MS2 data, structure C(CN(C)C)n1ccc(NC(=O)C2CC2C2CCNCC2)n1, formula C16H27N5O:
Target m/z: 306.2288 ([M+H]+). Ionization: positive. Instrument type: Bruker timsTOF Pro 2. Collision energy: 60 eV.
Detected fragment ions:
mz           Abund
70.065       13
72.081       100
77.037       4
80.051       3
84.045       2
98.061       3
152.108      6
CCS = 181.8
